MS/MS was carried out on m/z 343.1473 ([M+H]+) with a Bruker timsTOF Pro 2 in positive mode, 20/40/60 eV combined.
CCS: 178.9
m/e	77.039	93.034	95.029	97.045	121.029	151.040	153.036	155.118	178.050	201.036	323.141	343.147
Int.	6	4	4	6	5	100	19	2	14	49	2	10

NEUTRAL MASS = 342.1391
FRAGMENTS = 201.036 C9H7F2O3+, 121.029 C7H5O2+, 93.034 C6H5O+, 77.039 C6H5+
DIAGNOSTIC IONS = 77.039 = phenyl
FORMULA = C16H20F2N2O4
GROUPS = urea; benzene ring
SMILES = O=C(NCc1cc2c(cc1OC(F)F)OCO2)NC1CCCCC1
NAME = 1-cyclohexyl-3-{[6-(difluoromethoxy)-1,3-dioxaindan-5-yl]methyl}urea
